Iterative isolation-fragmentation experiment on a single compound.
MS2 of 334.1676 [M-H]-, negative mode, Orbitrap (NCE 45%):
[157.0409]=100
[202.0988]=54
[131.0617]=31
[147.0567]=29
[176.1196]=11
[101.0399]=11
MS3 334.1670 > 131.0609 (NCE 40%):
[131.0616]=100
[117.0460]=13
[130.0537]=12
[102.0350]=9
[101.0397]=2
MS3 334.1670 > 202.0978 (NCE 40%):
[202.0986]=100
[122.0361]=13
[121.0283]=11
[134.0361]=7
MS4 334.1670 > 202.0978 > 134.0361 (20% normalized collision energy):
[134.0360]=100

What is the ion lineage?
C19H20N5O- -(C11H13N3O)-> C8H7N2-
C19H20N5O- -(C8H8N2)-> C11H12N3O- -(C5H8)-> C6H4N3O-
formula: C19H21N5O
smiles: O=C(Cc1[nH]nc2ccccc12)Nc1cc(C2CC3CCC2C3)[nH]n1
